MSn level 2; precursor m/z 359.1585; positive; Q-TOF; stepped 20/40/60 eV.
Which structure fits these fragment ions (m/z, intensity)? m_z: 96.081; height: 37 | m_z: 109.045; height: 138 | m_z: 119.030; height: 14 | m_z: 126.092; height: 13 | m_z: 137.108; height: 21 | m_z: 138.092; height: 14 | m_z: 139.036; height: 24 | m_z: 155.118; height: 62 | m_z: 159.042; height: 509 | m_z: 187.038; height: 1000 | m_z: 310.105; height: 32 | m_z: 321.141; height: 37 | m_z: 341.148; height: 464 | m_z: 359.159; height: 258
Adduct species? [M+H]+
Neutral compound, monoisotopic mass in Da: 358.1504
Composition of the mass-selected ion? C17H22F3N2O3+
For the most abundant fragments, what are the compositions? 341.148 C17H20F3N2O2+, 321.141 C17H19F2N2O2+, 310.105 C16H15F3NO2+, 187.038 C9H6F3O+, 159.042 C8H6F3+, 155.118 C8H15N2O+, 96.081 C6H10N+
m/z 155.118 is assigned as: C8H15N2O+
Mass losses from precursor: H2O (water) to 341.148
MolecularFormula: C17H21F3N2O3
Q: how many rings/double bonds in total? 7
Can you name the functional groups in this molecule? amide, alcohol, benzene ring, piperidine, trifluoromethyl
Predicted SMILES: CNC(=O)CC1(O)CCCN(C(=O)c2ccc(C(F)(F)F)cc2C)C1
